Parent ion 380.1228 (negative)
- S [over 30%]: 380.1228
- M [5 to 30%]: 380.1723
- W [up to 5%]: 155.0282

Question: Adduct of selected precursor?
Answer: [M-H]-
Question: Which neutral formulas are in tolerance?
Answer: C18H18F3N3O3 (+0.1 ppm), C22H21FNO2P (+1.8 ppm), C10H22F3N5O5S (+1.8 ppm), C13H21F2N5O4S (+4.8 ppm); 60 CHNOPSFCl formulas within 5 ppm
Question: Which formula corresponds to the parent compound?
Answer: C18H18F3N3O3
Question: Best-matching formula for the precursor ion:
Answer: C18H17F3N3O3-
Question: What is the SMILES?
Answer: C(NC(=O)c1cncc(N2CCOCC2)c1)c1ccc(OC(F)(F)F)cc1
Question: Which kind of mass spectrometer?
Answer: Orbitrap ID-X
Question: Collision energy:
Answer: 20% (normalized)
